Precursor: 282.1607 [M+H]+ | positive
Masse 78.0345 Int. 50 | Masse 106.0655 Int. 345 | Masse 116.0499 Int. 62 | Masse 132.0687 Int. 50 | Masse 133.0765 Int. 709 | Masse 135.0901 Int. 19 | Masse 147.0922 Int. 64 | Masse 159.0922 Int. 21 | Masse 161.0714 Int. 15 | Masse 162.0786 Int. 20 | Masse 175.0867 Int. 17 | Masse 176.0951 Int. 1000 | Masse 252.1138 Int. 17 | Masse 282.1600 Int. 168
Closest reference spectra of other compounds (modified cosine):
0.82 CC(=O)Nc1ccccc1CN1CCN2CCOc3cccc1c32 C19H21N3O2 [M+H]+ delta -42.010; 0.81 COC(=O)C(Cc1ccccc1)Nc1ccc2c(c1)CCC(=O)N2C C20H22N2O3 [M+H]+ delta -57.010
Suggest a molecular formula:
C17H19N3O
Peak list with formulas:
176.0951 C10H12N2O+, 147.0922 C9H11N2+, 133.0765 C8H9N2+, 116.0499 C8H6N+, 106.0655 C7H8N+
Annotation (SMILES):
CC(Nc1ccc2c(c1)CCC(=O)N2C)c1ccccn1
MS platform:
Bruker timsTOF Pro 2
Energy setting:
20/40/60 eV combined
Collision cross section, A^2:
173.0
